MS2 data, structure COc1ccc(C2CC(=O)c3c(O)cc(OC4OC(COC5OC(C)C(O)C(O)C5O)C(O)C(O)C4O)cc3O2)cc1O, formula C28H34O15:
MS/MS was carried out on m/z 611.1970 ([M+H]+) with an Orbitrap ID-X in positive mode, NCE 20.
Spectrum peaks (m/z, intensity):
strong (>30%): 303.0862 [C16H15O6+] 85.0279 [C4H5O2+]
medium (5-30%): 129.0541 [C6H9O3+] 71.0487 [C4H7O+]
weak (<5%): 413.1234 [C22H21O8+] 345.0967 [C18H17O7+] 281.0655 [C13H13O7+] 263.0545 [C13H11O6+] 195.0284 [C9H7O5+] 147.0646 [C6H11O4+] 57.0331 [C3H5O+]
